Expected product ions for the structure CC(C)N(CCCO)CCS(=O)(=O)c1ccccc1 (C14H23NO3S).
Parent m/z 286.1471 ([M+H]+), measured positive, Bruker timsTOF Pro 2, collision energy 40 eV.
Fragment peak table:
102.092  100 C5H12NO+; 157.033  84 C7H9O2S+; 198.059  79 C9H12NO2S+; 86.097  52 C5H12N+; 244.101  44 C11H18NO3S+; 84.081  43 C5H10N+; 226.091  34 C11H16NO2S+; 141.002  30 C6H5O2S+; 77.039  24 C6H5+; 78.985  22 CH3O2S+; 130.124  20 C7H16NO+; 88.076  11 C4H10NO+; 186.059  9 C8H12NO2S+; 91.055  9; 169.032  9 C8H9O2S+; 125.006  8 C6H5OS+
Collision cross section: 161.9
